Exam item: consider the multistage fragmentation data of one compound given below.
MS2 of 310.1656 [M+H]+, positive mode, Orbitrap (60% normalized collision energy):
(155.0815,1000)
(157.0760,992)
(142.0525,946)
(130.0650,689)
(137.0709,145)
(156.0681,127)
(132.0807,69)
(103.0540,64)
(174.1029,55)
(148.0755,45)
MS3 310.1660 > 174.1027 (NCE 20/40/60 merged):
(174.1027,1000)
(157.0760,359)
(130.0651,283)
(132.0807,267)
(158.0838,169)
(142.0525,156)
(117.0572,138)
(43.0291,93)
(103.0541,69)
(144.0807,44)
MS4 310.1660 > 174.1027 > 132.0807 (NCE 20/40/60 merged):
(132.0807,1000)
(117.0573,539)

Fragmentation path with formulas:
C17H20N5O+ -(C7H8N2O)-> C10H12N3+ -(CH2N2)-> C9H10N+
Which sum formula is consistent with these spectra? C17H19N5O. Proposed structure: n1[nH]c(C(C)C)cc1C(=O)NN=Cc1c(C)[nH]c2ccccc12.
